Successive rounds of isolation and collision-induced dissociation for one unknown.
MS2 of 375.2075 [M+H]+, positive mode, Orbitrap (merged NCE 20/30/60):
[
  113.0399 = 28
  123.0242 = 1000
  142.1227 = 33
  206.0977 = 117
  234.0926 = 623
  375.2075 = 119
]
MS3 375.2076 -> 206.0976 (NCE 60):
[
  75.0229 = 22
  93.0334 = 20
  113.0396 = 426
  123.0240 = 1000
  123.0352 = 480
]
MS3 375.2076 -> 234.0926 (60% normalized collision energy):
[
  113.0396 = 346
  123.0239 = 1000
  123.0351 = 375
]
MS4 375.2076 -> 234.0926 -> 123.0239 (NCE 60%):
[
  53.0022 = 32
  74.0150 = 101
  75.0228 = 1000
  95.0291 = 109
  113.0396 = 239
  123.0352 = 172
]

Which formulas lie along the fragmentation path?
C21H28FN2O3+ -(C9H15NO2)-> C12H13FNO+
C21H28FN2O3+ -(C8H15NO)-> C13H13FNO2+ -(C6H9NO)-> C7H4FO+
Suggest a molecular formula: C21H27FN2O3. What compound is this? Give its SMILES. O=C(c1ccc(F)cc1)N1CCCC(C(=O)N2CCOC3CCCCC32)C1.
